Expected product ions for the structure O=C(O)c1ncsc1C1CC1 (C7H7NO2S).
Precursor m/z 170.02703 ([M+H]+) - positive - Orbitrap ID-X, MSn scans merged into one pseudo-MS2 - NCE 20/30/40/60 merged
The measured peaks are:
medium: 44.97933, 68.97922 [C3HS+], 80.04933, 152.01643 [C7H6NOS+] | strong: 53.03851, 97.01057, 124.02147 [C6H6NS+], 170.02711 [C7H8NO2S+]
